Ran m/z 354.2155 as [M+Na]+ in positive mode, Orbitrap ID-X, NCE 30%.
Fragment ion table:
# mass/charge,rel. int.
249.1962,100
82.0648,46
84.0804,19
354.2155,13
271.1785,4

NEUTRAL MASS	331.2260
FORMULA	C19H29N3O2
DIAGNOSTIC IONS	84.0804 = tetrahydropyridinium (piperidine type)
RDBE	7
SMILES	Cc1cc(C2CCCN2CC(=O)N2CCCC3CCCCC32)no1
